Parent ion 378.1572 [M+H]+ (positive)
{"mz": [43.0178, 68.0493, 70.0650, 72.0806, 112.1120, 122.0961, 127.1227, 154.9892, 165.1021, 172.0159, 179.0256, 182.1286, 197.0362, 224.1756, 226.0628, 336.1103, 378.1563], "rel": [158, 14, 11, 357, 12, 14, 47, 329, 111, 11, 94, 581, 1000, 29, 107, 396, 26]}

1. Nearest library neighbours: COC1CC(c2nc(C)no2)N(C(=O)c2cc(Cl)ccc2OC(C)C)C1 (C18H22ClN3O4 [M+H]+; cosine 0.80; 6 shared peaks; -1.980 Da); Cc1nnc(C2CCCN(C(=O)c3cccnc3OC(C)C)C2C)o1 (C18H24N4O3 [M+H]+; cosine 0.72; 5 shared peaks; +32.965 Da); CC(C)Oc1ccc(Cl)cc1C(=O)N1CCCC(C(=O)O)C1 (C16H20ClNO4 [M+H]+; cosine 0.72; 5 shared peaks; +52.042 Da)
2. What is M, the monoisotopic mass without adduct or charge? 377.1506
3. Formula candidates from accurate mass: C14H29F2NO4S2 (-1.8 ppm), C19H24ClN3O3 (-1.8 ppm), C18H16FN9 (-3.6 ppm); 47 CHNOPSFCl formulas within 5 ppm
4. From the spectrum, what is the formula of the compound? C19H24ClN3O3
5. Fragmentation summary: 336.1103 C16H19ClN3O3+; 197.0362 C10H10ClO2+; 182.1286 C9H16N3O+
6. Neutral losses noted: C3H6 (propene) to 336.1103
7. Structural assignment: CC(C)Oc1ccc(Cl)cc1C(=O)NC(c1nc(C2CC2)no1)C(C)C
8. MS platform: Orbitrap ID-X
9. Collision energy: 20% (normalized)
